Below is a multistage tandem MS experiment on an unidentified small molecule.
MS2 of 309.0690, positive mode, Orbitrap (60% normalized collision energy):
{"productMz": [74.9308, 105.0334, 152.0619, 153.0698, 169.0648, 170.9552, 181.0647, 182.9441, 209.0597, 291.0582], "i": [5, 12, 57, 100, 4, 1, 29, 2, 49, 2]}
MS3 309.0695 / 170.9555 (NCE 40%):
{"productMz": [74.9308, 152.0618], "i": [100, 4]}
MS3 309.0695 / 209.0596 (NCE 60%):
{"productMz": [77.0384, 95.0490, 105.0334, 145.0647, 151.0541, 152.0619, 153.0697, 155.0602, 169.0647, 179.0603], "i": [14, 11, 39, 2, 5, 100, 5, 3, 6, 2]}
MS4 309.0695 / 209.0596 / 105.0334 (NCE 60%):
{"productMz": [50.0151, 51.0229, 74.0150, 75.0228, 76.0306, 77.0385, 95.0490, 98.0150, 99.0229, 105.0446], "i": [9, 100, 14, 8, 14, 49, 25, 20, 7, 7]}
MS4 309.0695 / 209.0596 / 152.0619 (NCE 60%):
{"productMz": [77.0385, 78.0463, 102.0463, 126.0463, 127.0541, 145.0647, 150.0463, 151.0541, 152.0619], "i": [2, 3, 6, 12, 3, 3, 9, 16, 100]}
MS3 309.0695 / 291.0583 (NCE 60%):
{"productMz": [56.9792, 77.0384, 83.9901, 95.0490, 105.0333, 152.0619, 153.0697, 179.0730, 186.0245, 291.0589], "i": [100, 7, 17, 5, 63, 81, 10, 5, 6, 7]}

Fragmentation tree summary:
C17H13N2O2S+, minus C3H4N2S gives C14H9O2+, minus C7H4O gives C7H5O+
C17H13N2O2S+, minus C3H4N2S gives C14H9O2+, minus C2HO2 gives C12H8+
C17H13N2O2S+, minus H2O gives C17H11N2OS+
1. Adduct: [M+H]+
2. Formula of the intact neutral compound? C17H12N2O2S
3. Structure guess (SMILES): O=C(Nc1nccs1)c1ccc(C(=O)c2ccccc2)cc1
